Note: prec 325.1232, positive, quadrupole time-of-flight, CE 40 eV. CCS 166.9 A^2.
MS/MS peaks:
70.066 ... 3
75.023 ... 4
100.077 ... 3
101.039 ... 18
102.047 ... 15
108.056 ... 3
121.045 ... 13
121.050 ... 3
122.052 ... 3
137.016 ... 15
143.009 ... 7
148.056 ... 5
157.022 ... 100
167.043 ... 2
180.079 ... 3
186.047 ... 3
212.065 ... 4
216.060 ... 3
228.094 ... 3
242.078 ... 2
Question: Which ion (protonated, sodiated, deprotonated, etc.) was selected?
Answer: [M+H]+
Question: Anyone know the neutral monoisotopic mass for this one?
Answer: 324.1153
Question: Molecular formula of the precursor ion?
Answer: C15H19ClFN4O+
Question: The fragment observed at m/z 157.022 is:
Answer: C8H7ClF+
Question: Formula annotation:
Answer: C15H18ClFN4O
Question: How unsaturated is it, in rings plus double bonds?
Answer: 8
Question: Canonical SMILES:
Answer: Fc1cccc(Cl)c1CCN1CCOC(Cn2ccnn2)C1
